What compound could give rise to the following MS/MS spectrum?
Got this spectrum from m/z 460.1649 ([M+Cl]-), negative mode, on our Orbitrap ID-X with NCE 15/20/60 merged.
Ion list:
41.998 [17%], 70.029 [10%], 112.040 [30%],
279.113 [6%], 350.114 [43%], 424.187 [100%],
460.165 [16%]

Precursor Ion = C23H27ClN3O5-
Fragments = 424.187 C23H26N3O5-; 350.114 C19H16N3O4-; 279.113 C17H15N2O2-; 112.040 C5H6NO2-; 70.029 C3H4NO-; 41.998 CNO-
Neutral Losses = ClH (hydrogen chloride) to 424.187
Formula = C23H27N3O5
Rdbe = 12
Smiles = CC(C)(C)OC(=O)NCCCC#Cc1cccc2c1CN(C1CCC(=O)NC1=O)C2=O
